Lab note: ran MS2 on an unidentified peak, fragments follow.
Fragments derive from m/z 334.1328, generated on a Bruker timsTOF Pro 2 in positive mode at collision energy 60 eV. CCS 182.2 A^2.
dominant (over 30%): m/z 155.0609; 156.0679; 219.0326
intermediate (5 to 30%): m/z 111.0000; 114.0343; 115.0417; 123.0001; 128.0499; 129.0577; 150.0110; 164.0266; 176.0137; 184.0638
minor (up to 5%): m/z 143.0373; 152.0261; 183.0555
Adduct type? [M+H]+. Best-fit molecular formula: C17H20ClN3O2. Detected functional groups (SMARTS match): amide, benzene ring, pyrazole, aryl chloride. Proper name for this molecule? 1-(3-chlorophenyl)-5-methyl-N-[(3-methyloxolan-3-yl)methyl]-1H-pyrazole-3-carboxamide. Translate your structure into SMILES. Cc1cc(C(=O)NCC2(C)CCOC2)nn1-c1cccc(Cl)c1.
